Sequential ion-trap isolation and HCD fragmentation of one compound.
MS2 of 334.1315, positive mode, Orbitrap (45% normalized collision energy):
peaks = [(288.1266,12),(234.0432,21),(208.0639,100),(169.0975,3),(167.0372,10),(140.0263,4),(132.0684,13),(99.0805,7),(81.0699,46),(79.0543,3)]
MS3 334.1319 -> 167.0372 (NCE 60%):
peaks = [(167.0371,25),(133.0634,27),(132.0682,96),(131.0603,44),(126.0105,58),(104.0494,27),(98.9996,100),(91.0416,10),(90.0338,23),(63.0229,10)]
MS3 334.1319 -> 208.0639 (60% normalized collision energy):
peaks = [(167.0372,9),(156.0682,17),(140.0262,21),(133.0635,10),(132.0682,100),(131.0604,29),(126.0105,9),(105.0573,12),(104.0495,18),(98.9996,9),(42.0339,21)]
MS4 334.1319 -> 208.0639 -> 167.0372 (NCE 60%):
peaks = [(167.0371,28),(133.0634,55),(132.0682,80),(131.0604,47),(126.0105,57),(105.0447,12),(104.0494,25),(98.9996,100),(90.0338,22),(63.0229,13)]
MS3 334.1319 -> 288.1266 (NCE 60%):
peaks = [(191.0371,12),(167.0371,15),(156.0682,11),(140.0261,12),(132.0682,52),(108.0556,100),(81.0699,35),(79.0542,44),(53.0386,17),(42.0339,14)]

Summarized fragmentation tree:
C17H21ClN3O2+ -(C7H10O2)-> C10H11ClN3+ -(C2H3N)-> C8H8ClN2+
C17H21ClN3O2+ -(CH2O2)-> C16H19ClN3+
Q: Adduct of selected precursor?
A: [M+H]+
Q: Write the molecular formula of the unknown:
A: C17H20ClN3O2
Q: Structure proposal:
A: Cc1cc(NC(=O)C2CCC(C)(C)O2)n(-c2ccc(Cl)cc2)n1
